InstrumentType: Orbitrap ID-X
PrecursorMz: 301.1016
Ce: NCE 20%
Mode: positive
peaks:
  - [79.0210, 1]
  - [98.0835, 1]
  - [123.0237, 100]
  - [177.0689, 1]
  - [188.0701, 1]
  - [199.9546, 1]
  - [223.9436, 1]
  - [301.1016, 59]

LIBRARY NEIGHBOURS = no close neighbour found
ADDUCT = [M+H]+
NEUTRAL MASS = 300.0944
FORMULA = C13H17FN2O3S
PRECURSOR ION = C13H18FN2O3S+
FRAGMENTS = 123.0237 C7H4FO+
GROUPS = amide, sulfonamide, benzene ring, aryl fluoride
SMILES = CS(=O)(=O)N1CCCN(C(=O)c2ccc(F)cc2)CC1
